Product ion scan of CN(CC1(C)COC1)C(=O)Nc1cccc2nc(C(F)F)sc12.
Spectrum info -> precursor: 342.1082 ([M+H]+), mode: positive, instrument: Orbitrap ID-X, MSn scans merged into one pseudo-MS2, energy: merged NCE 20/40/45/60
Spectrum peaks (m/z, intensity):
342.109 63.6 <C15H18F2N3O2S+>; 227.009 100.0 <C9H5F2N2OS+>
207.002 99.8 <C9H4FN2OS+>; 201.029 61.0 <C8H7F2N2S+>
181.023 77.2 <C8H6FN2S+>; 179.007 30.3 <C8H4FN2S+>
161.017 33.4 <C8H5N2S+>; 98.096 57.7 <C6H12N+>
90.034 17.9; 44.049 76.9 <C2H6N+>
42.034 18.1 <C2H4N+>
